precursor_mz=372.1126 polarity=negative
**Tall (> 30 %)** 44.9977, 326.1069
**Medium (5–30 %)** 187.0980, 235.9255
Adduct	[M+HCOO]-
Formula	C16H17N5OS
Fragments	326.1069 C16H16N5OS-, 187.0980 C10H11N4-
Rdbe	11
Smiles	Cc1cc2ncc3c(n2n1)CCN(C(=O)NCc1cccs1)C3
Instrument	Orbitrap ID-X
Collision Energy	20% (normalized)
